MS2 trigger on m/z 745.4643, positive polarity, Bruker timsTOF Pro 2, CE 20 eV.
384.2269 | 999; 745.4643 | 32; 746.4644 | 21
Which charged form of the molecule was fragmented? [2M+Na]+
Mass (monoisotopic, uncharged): 361.2365
Which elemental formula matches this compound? C20H31N3O3
Determine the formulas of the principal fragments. 384.2269 C20H31N3NaO3+
